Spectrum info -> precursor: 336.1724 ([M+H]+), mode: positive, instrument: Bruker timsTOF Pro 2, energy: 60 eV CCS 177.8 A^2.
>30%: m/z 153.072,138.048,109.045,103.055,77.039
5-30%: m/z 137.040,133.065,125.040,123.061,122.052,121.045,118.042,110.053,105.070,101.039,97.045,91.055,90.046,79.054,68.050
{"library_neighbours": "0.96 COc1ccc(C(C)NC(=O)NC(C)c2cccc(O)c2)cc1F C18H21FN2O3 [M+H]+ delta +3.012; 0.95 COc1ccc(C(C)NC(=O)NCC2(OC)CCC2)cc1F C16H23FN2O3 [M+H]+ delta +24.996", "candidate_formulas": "C10H22FN9OS (-0.2 ppm), C17H22FN3O3 (+1.8 ppm), C12H26ClN7S (-2.3 ppm), C17H25ClF3N (+7.0 ppm), C12H25N5O4S (+7.2 ppm); 36 CHNOPSFCl formulas within 10 ppm", "formula": "C17H22FN3O3", "diagnostic_ions": "109.045 = fluorobenzyl, 91.055 = benzyl/tropylium, 77.039 = phenyl", "smiles": "COc1ccc(C(C)NC(=O)N(C)Cc2c(C)noc2C)cc1F"}
